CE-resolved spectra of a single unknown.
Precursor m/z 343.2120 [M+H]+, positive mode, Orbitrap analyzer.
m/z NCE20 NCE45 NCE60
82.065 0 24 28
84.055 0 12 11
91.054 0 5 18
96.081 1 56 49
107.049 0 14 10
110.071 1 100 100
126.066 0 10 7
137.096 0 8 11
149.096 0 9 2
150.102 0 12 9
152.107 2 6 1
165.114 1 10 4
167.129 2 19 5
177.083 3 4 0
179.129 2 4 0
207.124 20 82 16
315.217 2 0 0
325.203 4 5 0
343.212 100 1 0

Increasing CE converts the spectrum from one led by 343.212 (C19H27N4O2+) to one led by 110.071 (C5H8N3+).
- Write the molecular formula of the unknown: C19H26N4O2
- Suggested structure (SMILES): CC(C)c1cccc(OCC(=O)N2CCC(c3nncn3C)CC2)c1
- Compound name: 1-[4-(4-methyl-4H-1,2,4-triazol-3-yl)piperidin-1-yl]-2-[3-(propan-2-yl)phenoxy]ethan-1-one
